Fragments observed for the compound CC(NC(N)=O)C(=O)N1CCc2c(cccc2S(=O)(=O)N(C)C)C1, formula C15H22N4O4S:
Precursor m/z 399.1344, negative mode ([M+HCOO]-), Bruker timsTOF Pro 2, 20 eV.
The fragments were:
strong (>30%): 310.1223 [C14H20N3O3S-] 353.1285 [C15H21N4O4S-] 399.1339
medium (5-30%): 113.0345 [C4H5N2O2-]
weak (<5%): 239.0882 240.0904
